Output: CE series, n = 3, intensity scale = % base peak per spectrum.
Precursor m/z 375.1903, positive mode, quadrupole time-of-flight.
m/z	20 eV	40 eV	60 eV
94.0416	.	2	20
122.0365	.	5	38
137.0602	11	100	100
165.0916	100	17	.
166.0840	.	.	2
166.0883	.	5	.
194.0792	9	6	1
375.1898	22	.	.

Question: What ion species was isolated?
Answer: [M+H]+
Question: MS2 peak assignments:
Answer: 137.0602 C8H9O2+; 122.0365 C7H6O2+; 94.0416 C6H6O+
Question: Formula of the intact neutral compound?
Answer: C18H25F3N2O3
Question: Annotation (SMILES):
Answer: c1(CNC(=O)C2CCN(CC(F)(F)F)CC2)ccc(OCC)c(OC)c1
